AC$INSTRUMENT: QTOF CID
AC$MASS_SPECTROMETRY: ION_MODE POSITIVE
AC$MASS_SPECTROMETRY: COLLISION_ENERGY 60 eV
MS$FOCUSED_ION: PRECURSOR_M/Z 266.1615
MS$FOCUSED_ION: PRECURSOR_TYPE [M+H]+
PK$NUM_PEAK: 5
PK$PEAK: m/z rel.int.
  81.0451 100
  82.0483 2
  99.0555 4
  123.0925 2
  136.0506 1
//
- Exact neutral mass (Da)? 265.1539
- Candidate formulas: C12H19N5O2 (+1.3 ppm), C12H27NOS2 (+3.1 ppm), C7H20ClN9 (+4.5 ppm); 7 CHNOPSFCl formulas within 10 ppm
- Provide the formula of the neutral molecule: C12H19N5O2
- Fragment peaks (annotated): 99.0555 C4H7N2O+; 81.0451 C4H5N2+
- Structure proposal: CC(C)n1ccc(CNC(=O)C2CN(C)C(=O)N2)n1
